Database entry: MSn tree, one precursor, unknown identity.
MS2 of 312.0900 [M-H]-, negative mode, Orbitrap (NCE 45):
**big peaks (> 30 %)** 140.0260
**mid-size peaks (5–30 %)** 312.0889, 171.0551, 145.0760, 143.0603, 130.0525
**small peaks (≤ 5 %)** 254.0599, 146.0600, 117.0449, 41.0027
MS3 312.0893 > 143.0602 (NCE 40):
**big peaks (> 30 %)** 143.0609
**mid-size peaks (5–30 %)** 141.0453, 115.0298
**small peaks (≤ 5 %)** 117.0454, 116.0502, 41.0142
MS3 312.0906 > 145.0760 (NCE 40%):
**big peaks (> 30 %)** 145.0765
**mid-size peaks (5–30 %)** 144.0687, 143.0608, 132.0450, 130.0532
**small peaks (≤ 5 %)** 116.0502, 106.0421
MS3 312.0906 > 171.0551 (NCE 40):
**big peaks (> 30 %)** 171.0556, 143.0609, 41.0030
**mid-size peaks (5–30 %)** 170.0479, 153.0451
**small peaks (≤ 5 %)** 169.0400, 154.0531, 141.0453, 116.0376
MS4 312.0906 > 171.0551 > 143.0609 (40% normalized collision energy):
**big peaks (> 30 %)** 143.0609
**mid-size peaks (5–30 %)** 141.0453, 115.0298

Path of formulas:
C17H15ClN3O- -(C8H6ClNO)-> C9H9N2-
C17H15ClN3O- -(C7H8ClN)-> C10H7N2O- -(CO)-> C9H7N2-
Formula	C17H16ClN3O
Name	3-(1H-1,3-BENZODIAZOL-5-YL)-N-(3-CHLORO-4-METHYLPHENYL)PROPANAMIDE
Smiles	Cc1ccc(NC(=O)CCc2ccc3nc[nH]c3c2)cc1Cl
